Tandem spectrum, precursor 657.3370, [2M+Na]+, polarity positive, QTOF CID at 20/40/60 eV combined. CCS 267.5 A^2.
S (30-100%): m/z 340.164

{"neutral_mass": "317.1739", "formula": "C17H23N3O3", "fragments": "340.164 C17H23N3NaO3+"}
